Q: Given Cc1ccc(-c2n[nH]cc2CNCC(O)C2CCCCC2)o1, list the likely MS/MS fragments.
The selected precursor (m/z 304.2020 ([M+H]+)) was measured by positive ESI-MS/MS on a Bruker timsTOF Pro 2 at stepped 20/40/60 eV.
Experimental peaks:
             Peak m/z  Relative intensity %                 label
=================================================================
              77.0394                     3
              79.0548                     3                 C6H7+
             106.0661                     9
             116.0504                     5
             118.0536                     4               C7H6N2+
             119.0609                     4               C7H7N2+
             132.0580                     4               C7H6N3+
             133.0770                    15               C8H9N2+
             161.0726                   100              C9H9N2O+
